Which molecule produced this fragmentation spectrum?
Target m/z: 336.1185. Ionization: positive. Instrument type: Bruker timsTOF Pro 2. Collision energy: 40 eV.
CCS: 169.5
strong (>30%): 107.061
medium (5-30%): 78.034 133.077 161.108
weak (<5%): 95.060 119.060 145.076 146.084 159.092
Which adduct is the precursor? [M+H]+. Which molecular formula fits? C16H18FN3O2S. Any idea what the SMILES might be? O=S(=O)(NC1CCN(c2ccccn2)CC1)c1ccccc1F.
